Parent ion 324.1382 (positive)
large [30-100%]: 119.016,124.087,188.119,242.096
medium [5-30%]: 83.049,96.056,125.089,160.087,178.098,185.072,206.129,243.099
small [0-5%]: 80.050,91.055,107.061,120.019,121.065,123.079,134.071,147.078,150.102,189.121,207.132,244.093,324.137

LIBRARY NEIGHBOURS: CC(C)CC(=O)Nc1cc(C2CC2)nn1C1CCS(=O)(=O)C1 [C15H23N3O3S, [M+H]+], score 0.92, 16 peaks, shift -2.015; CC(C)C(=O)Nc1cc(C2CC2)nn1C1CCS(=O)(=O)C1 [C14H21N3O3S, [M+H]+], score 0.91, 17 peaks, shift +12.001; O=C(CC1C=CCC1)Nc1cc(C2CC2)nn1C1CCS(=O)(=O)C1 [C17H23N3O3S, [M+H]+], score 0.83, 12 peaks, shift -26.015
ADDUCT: [M+H]+
FORMULA: C15H21N3O3S
FRAGMENTS: 242.096 C10H16N3O2S+, 188.119 C11H14N3+, 124.087 C6H10N3+
GROUPS: amide, sulfone, pyrazole
SMILES: O=C(Nc1cc(C2CC2)nn1C1CCS(=O)(=O)C1)C1CCC1
INSTRUMENT: Bruker timsTOF Pro 2
COLLISION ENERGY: 40 eV
CCS: 178.1
